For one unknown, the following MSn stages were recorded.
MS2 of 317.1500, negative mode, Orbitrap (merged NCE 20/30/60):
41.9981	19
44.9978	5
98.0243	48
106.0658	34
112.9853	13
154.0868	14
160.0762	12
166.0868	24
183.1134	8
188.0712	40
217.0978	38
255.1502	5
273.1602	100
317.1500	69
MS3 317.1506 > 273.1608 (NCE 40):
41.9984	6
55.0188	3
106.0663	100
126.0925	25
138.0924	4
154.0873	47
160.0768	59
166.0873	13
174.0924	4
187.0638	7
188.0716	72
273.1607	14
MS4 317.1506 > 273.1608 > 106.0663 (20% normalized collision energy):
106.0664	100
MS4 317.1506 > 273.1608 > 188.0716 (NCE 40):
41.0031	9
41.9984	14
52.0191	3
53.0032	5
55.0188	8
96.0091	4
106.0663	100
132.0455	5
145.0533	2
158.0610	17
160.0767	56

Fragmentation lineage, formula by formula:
C17H21N2O4- -(CO2)-> C16H21N2O2- -(C9H13NO2)-> C7H8N-
C17H21N2O4- -(CO2)-> C16H21N2O2- -(C5H11N)-> C11H10NO2-
{"adduct": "[M-H]-", "formula": "C17H22N2O4", "smiles": "OC(=O)c1cc(NC(=O)C2CC(=O)N(CC(C)C)C2)ccc1C"}
